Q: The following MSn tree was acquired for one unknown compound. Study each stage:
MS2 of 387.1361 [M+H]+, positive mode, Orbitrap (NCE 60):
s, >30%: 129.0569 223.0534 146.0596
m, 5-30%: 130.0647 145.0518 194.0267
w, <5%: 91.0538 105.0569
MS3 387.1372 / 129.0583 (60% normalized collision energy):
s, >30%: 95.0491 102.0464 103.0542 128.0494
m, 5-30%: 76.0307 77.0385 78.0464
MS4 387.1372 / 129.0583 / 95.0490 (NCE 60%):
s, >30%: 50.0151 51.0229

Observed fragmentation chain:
C20H23N2O4S+, minus C11H16NO4S gives C9H7N+
Elemental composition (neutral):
C20H22N2O4S
Predicted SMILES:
n1ccc2c(S(=O)(=O)N(C)C(CO)c3ccc(OCC)cc3)cccc2c1
